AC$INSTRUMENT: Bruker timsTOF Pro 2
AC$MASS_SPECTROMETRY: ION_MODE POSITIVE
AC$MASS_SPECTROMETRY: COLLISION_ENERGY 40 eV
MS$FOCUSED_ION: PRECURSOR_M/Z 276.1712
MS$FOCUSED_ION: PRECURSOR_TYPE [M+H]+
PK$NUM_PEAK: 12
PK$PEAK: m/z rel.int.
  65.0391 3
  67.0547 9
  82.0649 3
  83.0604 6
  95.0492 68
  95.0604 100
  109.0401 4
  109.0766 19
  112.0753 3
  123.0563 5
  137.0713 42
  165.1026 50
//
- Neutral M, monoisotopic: 275.1634
- What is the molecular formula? C15H21N3O2
- Assign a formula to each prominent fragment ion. 165.1026 C9H13N2O+, 137.0713 C7H9N2O+, 109.0766 C6H9N2+, 95.0604 C5H7N2+, 95.0492 C6H7O+
- IHD? 7
- Inferred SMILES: Cn1cc(C2OCCCC2NC(=O)C2=CCCC2)cn1
